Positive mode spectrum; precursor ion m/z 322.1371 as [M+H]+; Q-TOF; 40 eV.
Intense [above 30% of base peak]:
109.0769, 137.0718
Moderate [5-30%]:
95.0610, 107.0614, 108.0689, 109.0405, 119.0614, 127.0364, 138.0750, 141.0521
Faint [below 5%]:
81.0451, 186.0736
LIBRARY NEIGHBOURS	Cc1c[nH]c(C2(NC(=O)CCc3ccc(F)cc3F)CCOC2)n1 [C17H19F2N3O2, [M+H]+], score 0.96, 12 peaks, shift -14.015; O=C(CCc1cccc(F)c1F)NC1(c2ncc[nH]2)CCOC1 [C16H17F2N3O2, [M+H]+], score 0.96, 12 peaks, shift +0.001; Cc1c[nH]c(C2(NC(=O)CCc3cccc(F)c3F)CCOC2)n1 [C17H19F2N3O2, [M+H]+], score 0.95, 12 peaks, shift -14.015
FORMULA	C16H17F2N3O2
RDBE	9
SMILES	O=C(CCc1ccc(F)cc1F)NC1(c2ncc[nH]2)CCOC1
